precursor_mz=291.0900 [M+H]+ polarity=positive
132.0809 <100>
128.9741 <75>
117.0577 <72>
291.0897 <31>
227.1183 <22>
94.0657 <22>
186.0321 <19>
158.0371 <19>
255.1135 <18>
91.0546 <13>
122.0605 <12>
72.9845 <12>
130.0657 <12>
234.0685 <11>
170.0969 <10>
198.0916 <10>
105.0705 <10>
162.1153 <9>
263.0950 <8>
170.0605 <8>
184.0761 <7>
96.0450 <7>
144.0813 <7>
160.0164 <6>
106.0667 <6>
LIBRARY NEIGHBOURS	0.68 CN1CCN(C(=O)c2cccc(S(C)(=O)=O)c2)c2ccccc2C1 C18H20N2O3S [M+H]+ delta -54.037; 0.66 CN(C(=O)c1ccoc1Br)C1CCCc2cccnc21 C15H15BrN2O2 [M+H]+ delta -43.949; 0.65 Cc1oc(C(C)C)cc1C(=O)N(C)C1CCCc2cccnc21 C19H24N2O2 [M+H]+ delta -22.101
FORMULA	C15H15ClN2O2
FRAGMENTS	255.1135 C15H15N2O2+; 227.1183 C14H15N2O+; 186.0321 C8H9ClNO2+; 132.0809 C9H10N+; 128.9741 C5H2ClO2+; 117.0577 C8H7N+; 94.0657 C6H8N+; 91.0546 C7H7+
DIAGNOSTIC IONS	91.0546 = benzyl/tropylium
SMILES	CN1CCN(C(=O)c2ccc(Cl)o2)c2ccccc2C1
NAME	1-(5-chlorofuran-2-carbonyl)-4-methyl-2,3,4,5-tetrahydro-1H-1,4-benzodiazepine
INSTRUMENT	Bruker timsTOF Pro 2
COLLISION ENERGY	20/40/60 eV combined
CCS	162.8
